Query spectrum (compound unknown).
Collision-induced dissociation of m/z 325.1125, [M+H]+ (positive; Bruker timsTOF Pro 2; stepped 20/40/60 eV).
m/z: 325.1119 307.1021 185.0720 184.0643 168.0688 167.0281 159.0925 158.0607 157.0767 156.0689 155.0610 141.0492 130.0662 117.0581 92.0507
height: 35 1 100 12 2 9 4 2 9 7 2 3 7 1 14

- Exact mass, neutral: 324.1045
- Annotate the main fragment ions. 185.0720 C11H9N2O+; 184.0643 C11H8N2O+; 92.0507 C6H6N+
- From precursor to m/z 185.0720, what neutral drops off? C6H8N2S
- Deduce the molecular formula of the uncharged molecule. C17H16N4OS
- Rings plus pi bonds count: 12
- Identify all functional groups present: amide, pyridine, thiazole
- Structure, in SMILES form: n1ccc(Cn2cccc2C(=O)Nc2nc3c(s2)CCC3)cc1
